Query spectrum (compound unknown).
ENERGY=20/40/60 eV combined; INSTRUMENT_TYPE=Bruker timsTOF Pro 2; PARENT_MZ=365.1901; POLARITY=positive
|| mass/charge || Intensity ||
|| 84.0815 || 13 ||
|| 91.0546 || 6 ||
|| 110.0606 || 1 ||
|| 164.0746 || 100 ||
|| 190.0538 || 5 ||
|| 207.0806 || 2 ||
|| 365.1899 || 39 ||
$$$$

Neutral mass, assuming [M+H]+: 365.1901 - 1.0073 = 364.1828 Da.
Taking C19H28N2O3S from the 58 candidates at 10 ppm (+2.1 ppm error, RDBE 7).
Main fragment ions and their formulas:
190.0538 C7H12NO3S+, loss of C12H17N
164.0746 C6H14NO2S+, loss of C13H15NO
91.0546 C7H7+, loss of C12H22N2O3S; benzyl/tropylium
84.0815 C5H10N+, loss of C14H19NO3S
Structural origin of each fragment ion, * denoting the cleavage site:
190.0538 *C(=O)N1CCC(CS(C)(=O)=O)C1
164.0746 *N1CCC(CS(C)(=O)=O)C1
91.0546 *Cc1ccccc1
The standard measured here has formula C19H28N2O3S and structure CS(=O)(=O)CC1CCN(C(=O)NC2CCC(Cc3ccccc3)C2)C1.
Alternative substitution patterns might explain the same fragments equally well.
